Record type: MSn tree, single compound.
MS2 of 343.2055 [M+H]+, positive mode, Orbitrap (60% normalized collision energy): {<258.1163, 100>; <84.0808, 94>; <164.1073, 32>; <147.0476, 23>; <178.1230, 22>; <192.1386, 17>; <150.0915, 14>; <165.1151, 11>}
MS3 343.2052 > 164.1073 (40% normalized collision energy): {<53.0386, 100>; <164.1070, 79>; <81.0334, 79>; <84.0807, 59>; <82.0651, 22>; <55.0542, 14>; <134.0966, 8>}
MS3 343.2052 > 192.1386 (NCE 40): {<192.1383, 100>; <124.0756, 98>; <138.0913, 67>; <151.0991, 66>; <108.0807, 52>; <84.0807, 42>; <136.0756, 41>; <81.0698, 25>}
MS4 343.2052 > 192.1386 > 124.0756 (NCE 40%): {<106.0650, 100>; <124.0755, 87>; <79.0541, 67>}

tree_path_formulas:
C17H31N2O3S+ -(C7H17NO2S)-> C10H14NO+
C17H31N2O3S+ -(C5H13NO2S)-> C12H18NO+ -(C5H8)-> C7H10NO+
1. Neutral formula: C17H30N2O3S
2. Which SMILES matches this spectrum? O=C(CC1CCCS(=O)(=O)C1)N1CCCC1CN1CCCCC1
